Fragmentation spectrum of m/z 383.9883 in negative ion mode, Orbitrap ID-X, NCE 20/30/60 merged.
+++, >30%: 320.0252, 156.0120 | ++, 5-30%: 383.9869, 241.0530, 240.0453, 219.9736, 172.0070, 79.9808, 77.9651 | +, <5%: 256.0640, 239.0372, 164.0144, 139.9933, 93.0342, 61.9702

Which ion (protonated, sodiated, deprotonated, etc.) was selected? [M-H]-. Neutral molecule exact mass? 384.9958. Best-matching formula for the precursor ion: C14H11ClN3O4S2-. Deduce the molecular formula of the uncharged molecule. C14H12ClN3O4S2. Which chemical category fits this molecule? Benzenoids > Benzene and substituted derivatives > Sulfanilides. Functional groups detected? aniline nitrogen, sulfonamide, benzene ring, indole, aryl chloride. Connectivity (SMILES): Clc1c[nH]c2c(NS(=O)(=O)c3ccc(S(N)(=O)=O)cc3)cccc12. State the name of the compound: Indisulam.
